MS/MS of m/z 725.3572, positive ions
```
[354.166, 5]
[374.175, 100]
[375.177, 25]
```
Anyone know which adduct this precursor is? [2M+Na]+. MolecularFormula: C19H26FNO4. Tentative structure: COc1ccc(C(=O)N2CCC(F)(CO)C2)c(OC2CCCCC2)c1. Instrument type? Bruker timsTOF Pro 2. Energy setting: 40 eV. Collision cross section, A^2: 267.6.
